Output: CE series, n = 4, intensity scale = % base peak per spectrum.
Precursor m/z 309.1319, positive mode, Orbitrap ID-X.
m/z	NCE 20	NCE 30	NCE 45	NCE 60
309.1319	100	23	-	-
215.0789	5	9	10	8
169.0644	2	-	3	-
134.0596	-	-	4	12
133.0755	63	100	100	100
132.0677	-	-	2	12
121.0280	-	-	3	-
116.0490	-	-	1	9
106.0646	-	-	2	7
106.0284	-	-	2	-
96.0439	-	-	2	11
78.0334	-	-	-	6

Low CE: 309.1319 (C15H16F3N4+) most intense. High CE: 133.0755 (C8H9N2+) most intense.
Adduct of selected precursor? [M+H]+. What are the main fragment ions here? 133.0755 C8H9N2+, 132.0677 C8H8N2+. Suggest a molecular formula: C15H15F3N4. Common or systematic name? N-methyl-N-[1-(pyridin-2-yl)azetidin-3-yl]-5-(trifluoromethyl)pyridin-2-amine. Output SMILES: CN(c1ccc(C(F)(F)F)cn1)C1CN(c2ccccn2)C1.
